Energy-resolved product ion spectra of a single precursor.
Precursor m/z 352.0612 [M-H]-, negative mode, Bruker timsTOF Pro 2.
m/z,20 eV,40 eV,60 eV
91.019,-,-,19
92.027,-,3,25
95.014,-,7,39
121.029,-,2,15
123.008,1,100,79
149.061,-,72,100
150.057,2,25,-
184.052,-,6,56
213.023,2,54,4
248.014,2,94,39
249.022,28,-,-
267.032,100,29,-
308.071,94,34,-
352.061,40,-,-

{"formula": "C14H15N3O6S", "smiles": "Cn1ncc(NS(=O)(=O)c2cccc3c2OCCCO3)c1C(=O)O"}
